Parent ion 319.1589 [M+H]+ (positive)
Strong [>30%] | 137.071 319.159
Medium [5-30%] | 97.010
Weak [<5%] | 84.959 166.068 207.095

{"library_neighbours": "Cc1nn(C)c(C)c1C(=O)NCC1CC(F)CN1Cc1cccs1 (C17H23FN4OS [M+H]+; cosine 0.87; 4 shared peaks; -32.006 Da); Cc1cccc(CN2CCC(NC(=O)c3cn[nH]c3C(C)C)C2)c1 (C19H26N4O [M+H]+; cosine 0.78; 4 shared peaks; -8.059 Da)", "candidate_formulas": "C10H21F3N4O4 (+0.4 ppm), C16H22N4OS (+0.6 ppm), C15H24ClFN2O2 (+1.9 ppm), C13H20F6N2 (-4.5 ppm), C10H25Cl2FN6 (+4.5 ppm); 17 CHNOPSFCl formulas within 5 ppm", "formula": "C16H22N4OS", "smiles": "Cc1nn(C)c(C)c1C(=O)NC1CCN(Cc2ccsc2)C1", "instrument": "Orbitrap ID-X", "collision_energy": "NCE 20/30/60 merged"}
